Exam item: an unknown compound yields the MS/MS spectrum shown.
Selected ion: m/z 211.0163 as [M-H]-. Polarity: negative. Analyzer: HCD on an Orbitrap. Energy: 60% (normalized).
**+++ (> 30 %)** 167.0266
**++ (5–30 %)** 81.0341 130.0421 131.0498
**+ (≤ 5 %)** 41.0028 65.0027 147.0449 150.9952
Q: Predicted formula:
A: C10H9ClO3
Q: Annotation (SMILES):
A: O=C(O)C1COc2ccc(Cl)cc2C1
